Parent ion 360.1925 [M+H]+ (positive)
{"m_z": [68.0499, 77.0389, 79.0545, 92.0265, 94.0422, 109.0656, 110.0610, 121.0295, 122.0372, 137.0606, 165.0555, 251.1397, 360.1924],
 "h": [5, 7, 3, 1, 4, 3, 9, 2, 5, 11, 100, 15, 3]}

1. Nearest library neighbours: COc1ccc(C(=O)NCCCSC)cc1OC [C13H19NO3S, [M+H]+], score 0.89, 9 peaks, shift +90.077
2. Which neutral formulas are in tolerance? C19H25N3O4 (+2.0 ppm), C18H28F2NO2P (+7.4 ppm), C12H30N3O7P (+8.6 ppm); 48 CHNOPSFCl formulas within 10 ppm
3. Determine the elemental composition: C19H25N3O4
4. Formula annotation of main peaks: 251.1397 C13H19N2O3+, 165.0555 C9H9O3+, 137.0606 C8H9O2+
5. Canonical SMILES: COc1ccc(C(=O)N2CCN(Cc3c(C)noc3C)CC2)cc1OC
6. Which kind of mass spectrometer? Bruker timsTOF Pro 2
7. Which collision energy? 20/40/60 eV combined
8. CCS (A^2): 193.6
